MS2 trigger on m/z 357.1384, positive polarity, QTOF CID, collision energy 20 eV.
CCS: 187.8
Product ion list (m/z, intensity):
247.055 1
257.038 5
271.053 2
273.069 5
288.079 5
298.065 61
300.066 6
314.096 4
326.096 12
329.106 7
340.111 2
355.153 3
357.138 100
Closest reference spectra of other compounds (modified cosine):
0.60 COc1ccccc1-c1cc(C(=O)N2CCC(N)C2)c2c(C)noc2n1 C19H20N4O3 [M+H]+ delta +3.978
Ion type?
[M+H]+
Monoisotopic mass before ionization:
356.1307
Which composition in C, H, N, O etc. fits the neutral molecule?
C18H20N4O2S
Precursor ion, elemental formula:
C18H21N4O2S+
Q: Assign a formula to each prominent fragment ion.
329.106 C16H17N4O2S+, 326.096 C17H16N3O2S+, 298.065 C15H12N3O2S+
Losses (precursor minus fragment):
C2H4 (ethylene) to 329.106
How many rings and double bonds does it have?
11
Detected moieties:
amide, primary amine, pyridine, pyrrolidine, thiophene
Q: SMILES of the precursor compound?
Cc1cc(-c2cc(C(=O)N3CCC(N)C3)c3c(C)noc3n2)c(C)s1
